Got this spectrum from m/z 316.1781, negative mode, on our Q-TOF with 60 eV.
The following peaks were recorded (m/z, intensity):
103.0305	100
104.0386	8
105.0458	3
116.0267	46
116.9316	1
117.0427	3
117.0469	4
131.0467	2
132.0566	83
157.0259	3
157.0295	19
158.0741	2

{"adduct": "[M-H]-", "precursor_ion": "C16H22N5O2-", "fragments": "132.0566 C7H6N3-; 117.0469 C7H5N2-; 116.0267 C6H2N3-; 104.0386 C6H4N2-; 103.0305 C6H3N2-", "formula": "C16H23N5O2", "groups": "amide; aniline nitrogen; nitrile; pyridine", "smiles": "CC(C)C(NC(=O)CN(C)c1ccc(C#N)cn1)C(=O)N(C)C"}
